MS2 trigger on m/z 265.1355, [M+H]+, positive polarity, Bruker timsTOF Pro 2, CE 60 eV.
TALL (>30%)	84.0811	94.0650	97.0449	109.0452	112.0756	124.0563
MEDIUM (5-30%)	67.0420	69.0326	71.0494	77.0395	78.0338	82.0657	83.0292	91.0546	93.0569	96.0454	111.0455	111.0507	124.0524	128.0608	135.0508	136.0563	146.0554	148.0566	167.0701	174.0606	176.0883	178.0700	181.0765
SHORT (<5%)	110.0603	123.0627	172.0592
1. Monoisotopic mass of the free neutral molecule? 264.1274
2. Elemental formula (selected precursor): C14H18FN2O2+
3. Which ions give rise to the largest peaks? 112.0756 C6H10NO+; 109.0452 C7H6F+; 97.0449 C6H6F+; 94.0650 C6H8N+; 84.0811 C5H10N+
4. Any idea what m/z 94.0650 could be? C6H8N+
5. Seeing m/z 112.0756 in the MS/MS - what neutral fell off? C8H8FNO
6. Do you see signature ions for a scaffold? 109.0452 = fluorobenzyl, 84.0811 = tetrahydropyridinium (piperidine type)
7. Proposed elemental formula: C14H17FN2O2
8. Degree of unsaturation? 7
9. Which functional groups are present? amide, lactam, benzene ring, aryl fluoride
10. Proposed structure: Cc1cc(NC(=O)C2CCN(C)C(=O)C2)ccc1F
